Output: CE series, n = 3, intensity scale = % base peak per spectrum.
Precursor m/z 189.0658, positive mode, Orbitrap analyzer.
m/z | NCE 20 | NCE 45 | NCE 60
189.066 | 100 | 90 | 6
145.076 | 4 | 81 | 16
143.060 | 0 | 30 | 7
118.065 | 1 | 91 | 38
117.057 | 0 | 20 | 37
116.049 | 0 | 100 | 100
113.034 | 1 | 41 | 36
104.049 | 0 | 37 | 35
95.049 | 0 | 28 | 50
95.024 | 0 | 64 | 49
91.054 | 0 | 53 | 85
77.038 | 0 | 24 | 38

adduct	[M+H]+
formula	C10H8N2O2
smiles	O=C(O)c1cncn1-c1ccccc1
